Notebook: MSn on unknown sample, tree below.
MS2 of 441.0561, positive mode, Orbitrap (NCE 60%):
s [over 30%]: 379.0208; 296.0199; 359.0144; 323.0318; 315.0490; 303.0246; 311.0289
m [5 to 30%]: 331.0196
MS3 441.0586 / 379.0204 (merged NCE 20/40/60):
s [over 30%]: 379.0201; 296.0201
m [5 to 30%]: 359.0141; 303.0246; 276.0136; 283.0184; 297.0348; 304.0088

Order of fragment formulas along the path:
C18H13ClF3N4O4+, minus C2H6O2 gives C16H7ClF3N4O2+
Question: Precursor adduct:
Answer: [M+H]+
Question: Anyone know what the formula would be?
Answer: C18H12ClF3N4O4
Question: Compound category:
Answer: Quinolines and derivatives / Quinoline carboxylic acids
Question: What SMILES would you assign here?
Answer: c12cc(F)c(N3CC(O)C3)c(Cl)c1n(-c1nc(N)c(F)cc1F)cc(C(=O)O)c2=O
Question: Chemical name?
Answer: Delafloxacin
